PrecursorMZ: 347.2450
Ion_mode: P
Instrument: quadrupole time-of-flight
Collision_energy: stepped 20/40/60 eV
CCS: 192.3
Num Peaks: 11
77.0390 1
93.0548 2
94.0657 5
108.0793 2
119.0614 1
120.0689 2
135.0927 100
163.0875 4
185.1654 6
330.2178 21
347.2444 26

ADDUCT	[M+H]+
FORMULA	C19H30N4O2
SMILES	Cn1cc2c(n1)CCCC2C(=O)N(CCC1CCCCC1)CC(N)=O
